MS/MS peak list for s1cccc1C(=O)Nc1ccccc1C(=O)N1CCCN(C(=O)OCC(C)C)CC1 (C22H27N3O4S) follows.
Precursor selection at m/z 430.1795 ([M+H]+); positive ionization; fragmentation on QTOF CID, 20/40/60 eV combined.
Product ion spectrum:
- 90.0341	0.05 (C6H4N+)
- 101.1075	0.37 (C5H13N2+)
- 110.9903	0.27 (C5H3OS+)
- 127.0870	0.10 (C6H11N2O+)
- 145.0977	0.06 (C6H13N2O2+)
- 146.0242	0.77 (C8H4NO2+)
- 201.1605	1.00 (C10H21N2O2+)
- 230.0277	0.92 (C12H8NO2S+)
- 232.0253	0.06
CCS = 191.8
